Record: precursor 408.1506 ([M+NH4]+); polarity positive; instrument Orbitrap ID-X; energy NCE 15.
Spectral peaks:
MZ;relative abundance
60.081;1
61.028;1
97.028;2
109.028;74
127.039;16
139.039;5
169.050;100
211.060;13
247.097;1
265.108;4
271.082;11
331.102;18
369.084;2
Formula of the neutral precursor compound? C16H22O11
Give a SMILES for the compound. C(C)(=O)OC1C(OC(C)=O)C(COC(C)=O)OC(OC(C)=O)C1OC(C)=O
What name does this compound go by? beta-D-Glucose pentaacetate
Source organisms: Wendlandia tinctoria
